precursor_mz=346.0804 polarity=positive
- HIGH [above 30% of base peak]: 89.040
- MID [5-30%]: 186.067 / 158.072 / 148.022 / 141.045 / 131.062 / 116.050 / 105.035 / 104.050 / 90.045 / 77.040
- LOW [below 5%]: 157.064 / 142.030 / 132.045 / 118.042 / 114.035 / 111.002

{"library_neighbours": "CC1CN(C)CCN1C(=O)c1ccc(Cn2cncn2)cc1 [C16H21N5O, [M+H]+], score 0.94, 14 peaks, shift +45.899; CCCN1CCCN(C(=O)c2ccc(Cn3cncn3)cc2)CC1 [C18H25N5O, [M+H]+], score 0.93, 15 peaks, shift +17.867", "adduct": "[M+H]+", "formula": "C15H15N5OS2", "groups": "amide; thioether; benzene ring; thiazole", "smiles": "CSc1sc(NC(=O)c2ccc(Cn3cncn3)cc2)nc1C", "instrument": "Bruker timsTOF Pro 2", "collision_energy": "60 eV"}
